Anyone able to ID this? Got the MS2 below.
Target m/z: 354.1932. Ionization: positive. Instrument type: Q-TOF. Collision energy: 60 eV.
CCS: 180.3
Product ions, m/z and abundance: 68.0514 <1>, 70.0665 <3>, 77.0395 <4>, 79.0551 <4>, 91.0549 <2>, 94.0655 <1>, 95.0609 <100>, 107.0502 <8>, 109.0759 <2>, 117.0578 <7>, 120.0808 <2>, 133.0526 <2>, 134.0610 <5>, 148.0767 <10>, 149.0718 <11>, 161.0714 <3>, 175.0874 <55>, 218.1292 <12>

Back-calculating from [M+H]+, 354.1932 - 1.0073 yields a neutral mass of 353.1859 Da.
Formula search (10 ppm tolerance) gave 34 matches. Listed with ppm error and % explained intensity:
C14H26F3N5S -0.5 ppm, 100%
C16H24FN5O3 -1.1 ppm, 100%
C19H23N5O2 +2.1 ppm, 100%
C17H28N3O3P -2.6 ppm, 100%
C14H24ClN9 +4.5 ppm, 100%
NOTE: C19H23N5O2 and C14H24ClN9 tie on coverage -> reporting C19H23N5O2 (+2.1 ppm, RDBE 11)
The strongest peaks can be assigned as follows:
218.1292 C12H16N3O+, loss of C7H8N2O
175.0874 C10H11N2O+, loss of C9H13N3O
161.0714 C9H9N2O+, loss of C10H15N3O
149.0718 C8H9N2O+, loss of C11H15N3O
134.0610 C8H8NO+, loss of C11H16N4O
107.0502 C7H7O+, loss of C12H17N5O
95.0609 C5H7N2+, loss of C14H17N3O2
77.0395 C6H5+, loss of C13H19N5O2; phenyl
70.0665 C4H8N+, loss of C15H16N4O2
Give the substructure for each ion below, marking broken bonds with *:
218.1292 *N1CCN(c2nc3cc(C)ccc3o2)CC1
149.0718 *N(*)c1nc2cc(C)ccc2o1
134.0610 *c1nc2cc(C)ccc2o1
95.0609 *Cc1cnn(C)c1
The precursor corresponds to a C19H23N5O2 species with structure Cc1ccc2oc(N3CCN(C(=O)CCc4cnn(C)c4)CC3)nc2c1.
